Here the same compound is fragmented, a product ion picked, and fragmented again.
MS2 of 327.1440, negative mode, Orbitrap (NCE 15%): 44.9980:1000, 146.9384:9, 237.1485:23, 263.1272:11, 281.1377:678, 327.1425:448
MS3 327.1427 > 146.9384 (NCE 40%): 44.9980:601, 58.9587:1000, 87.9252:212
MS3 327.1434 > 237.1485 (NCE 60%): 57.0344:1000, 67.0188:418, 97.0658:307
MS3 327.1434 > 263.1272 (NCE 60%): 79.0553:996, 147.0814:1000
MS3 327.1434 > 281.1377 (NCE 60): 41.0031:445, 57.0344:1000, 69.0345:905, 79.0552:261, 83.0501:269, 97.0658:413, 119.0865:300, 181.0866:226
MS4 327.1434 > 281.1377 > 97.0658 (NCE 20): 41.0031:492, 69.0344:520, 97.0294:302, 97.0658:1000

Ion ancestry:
C16H23O7- -(C2H2O4)-> C14H21O3-
C16H23O7- -(CH4O3)-> C15H19O4-
C16H23O7- -(CH2O2)-> C15H21O5- -(C9H12O4)-> C6H9O-
Q: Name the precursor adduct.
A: [M+HCOO]-
Q: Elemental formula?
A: C15H22O5
Q: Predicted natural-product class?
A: Terpenoids / Sesquiterpenoids
Q: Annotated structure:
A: CC1(CO)CC2C(O)C3=C(CC(C)(O)C2C1)C(=O)OC3
Q: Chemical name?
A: Lactarorufin B
Q: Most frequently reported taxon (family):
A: Russulaceae
